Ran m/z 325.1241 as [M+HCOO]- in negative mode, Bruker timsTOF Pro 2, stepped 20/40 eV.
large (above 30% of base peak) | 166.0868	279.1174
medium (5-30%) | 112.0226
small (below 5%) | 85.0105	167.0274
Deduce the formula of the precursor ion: C15H21N2O4S-. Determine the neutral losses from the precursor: CH2O2 (formic acid from the adduct) to 279.1174. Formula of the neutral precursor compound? C14H20N2O2S. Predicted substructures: alcohol, urea, thiophene. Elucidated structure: Cc1ccc(NC(=O)NC2C3CCC(C3)C2CO)s1.
